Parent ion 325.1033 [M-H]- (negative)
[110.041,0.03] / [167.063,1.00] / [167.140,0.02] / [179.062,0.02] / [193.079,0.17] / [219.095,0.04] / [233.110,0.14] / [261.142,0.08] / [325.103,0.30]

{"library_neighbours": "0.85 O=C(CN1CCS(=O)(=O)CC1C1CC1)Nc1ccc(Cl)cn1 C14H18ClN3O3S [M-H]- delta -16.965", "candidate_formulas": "C8H19FN8OS2 (-0.5 ppm), C15H19FN2O3S (+1.6 ppm), C15H19F5S (-6.7 ppm), C10H22N4O4S2 (+7.1 ppm); 64 CHNOPSFCl formulas within 10 ppm", "formula": "C15H19FN2O3S", "fragments": "233.110 C13H14FN2O-, 193.079 C10H10FN2O-, 167.063 C8H8FN2O-", "smiles": "O=C(CN1CCS(=O)(=O)CC1C1CC1)Nc1cccc(F)c1", "instrument": "Bruker timsTOF Pro 2", "collision_energy": "20 eV", "ccs": "174.8"}
